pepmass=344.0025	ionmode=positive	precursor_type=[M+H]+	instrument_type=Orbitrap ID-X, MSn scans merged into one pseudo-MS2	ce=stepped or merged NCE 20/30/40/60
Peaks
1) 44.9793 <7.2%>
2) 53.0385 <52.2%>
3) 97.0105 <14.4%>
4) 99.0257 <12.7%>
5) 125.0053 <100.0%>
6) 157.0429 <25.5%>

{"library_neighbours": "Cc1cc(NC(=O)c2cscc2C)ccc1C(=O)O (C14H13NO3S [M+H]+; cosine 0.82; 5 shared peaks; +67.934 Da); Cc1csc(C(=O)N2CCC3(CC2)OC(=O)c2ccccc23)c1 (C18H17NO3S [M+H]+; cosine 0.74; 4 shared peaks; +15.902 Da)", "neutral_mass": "342.9949", "candidate_formulas": "C13H11Cl2N3O2S (+0.9 ppm), C10H6ClN5O7 (-1.0 ppm), C11H13Cl2FNO4P (+2.6 ppm), C7H15ClFNO7S2 (-3.0 ppm), C9H3F6N5OS (-3.0 ppm); 54 CHNOPSFCl formulas within 5 ppm", "formula": "C13H11Cl2N3O2S", "fragments": "157.0429 C6H9N2OS+, 125.0053 C6H5OS+, 99.0257 C5H7S+, 97.0105 C5H5S+", "groups": "amide; urea; benzene ring; thiophene; aryl chloride", "smiles": "c1(C)ccsc1C(=O)NNC(=O)Nc1ccc(Cl)c(Cl)c1"}
